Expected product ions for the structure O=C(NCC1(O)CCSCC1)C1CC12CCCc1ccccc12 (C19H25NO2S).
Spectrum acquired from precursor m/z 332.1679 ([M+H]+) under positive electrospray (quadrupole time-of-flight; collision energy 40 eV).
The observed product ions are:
**>30%** 157.065 [C11H9O+] 167.087 [C13H11+] 185.096 [C13H13O+]
**5-30%** 79.054 [C6H7+] 113.043 [C6H9S+] 129.070 [C10H9+] 144.057 [C10H8O+] 157.103 [C12H13+]
**<5%** 77.039 [C6H5+] 85.012 [C4H5S+] 115.053 [C9H7+] 117.070 [C9H9+] 130.068 [C6H12NS+] 141.070 [C11H9+] 143.088 152.062 [C12H8+] 155.086 [C12H11+]
